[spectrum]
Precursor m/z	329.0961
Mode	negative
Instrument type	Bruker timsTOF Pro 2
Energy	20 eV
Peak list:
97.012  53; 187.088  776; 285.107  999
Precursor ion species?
[M-H]-
Elemental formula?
C17H18N2O3S
Groups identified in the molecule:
carboxylic acid; lactam; tertiary amine; benzene ring; piperazine; thiophene
Proposed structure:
c1cc(C)cc(C2C(=O)NCCN2Cc2csc(C(=O)O)c2)c1
